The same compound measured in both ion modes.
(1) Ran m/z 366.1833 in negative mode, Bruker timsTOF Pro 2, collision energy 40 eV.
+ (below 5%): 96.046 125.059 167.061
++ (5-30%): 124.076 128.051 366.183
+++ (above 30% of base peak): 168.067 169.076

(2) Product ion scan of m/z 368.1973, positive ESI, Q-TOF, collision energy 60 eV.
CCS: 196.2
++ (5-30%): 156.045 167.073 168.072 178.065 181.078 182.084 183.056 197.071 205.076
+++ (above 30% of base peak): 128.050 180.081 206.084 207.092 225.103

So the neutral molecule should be 367.1906 from 366.1833 as [M-H]-; 367.1900 from 368.1973 as [M+H]+.
What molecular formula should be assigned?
C21H25N3O3
Major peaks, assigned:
from the [M-H]- precursor, 169.076 C11H9N2-; 168.067 C8H10NO3-; 167.061 C11H7N2-; 128.051 C9H6N-; 124.076 C7H10NO-
What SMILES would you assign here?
O=C(NC1CCC(C(=O)O)CC1)c1cc2ccccc2nc1N1CCCC1
